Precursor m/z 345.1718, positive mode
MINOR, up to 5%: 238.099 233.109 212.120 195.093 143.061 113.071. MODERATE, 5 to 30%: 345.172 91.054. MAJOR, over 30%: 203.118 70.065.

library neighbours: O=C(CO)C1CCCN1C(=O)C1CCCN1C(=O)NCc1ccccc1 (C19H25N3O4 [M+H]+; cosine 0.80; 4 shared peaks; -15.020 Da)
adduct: [M+H]+
candidate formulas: C18H21FN4O2 (-1.0 ppm), C11H18F2N10O (+3.5 ppm), C15H27F3O3S (+3.6 ppm); 28 CHNOPSFCl formulas within 5 ppm
formula: C18H21FN4O2
diagnostic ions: 91.054 = benzyl/tropylium, 70.065 = pyrrolinium (proline/pyrrolidine immonium)
smiles: CCc1ncnc(OC2CCN(C(=O)NCc3ccccc3)C2)c1F
instrument: Orbitrap ID-X
collision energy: NCE 15%
